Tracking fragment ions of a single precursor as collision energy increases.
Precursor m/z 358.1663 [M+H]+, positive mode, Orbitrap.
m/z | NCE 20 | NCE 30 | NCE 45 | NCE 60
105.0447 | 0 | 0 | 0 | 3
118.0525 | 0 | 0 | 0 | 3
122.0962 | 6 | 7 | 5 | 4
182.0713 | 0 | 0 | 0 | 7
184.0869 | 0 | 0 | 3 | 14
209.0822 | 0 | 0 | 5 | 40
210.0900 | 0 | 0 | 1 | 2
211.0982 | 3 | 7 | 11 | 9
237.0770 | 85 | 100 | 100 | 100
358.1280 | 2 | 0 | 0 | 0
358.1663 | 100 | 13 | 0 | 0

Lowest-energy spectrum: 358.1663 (C21H20N5O+) on top. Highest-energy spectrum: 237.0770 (C13H9N4O+) on top.
FRAGMENTS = 237.0770 C13H9N4O+, 211.0982 C12H11N4+, 209.0822 C12H9N4+
FORMULA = C21H19N5O
SMILES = Cc1ccc(NC(=O)Nc2c(-c3ccncc3)nc3ccccn23)cc1C
NAME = 1-(3,4-DIMETHYLPHENYL)-3-[2-(PYRIDIN-4-YL)IMIDAZO[1,2-A]PYRIDIN-3-YL]UREA
